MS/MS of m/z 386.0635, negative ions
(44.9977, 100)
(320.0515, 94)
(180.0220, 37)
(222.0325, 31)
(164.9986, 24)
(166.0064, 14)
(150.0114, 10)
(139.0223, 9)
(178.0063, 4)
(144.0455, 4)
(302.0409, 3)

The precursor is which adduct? [M+HCOO]-. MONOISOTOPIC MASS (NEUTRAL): 341.0653. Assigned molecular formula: C16H17ClFNO2S. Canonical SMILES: C(C)(O)(CNC(=O)Cc1c(F)cccc1Cl)Cc1ccsc1. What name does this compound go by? 2-(2-chloro-6-fluorophenyl)-N-{2-hydroxy-2-[(thiophen-3-yl)methyl]propyl}acetamide. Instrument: Orbitrap ID-X, MSn scans merged into one pseudo-MS2. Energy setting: merged NCE 15/20/40/60.
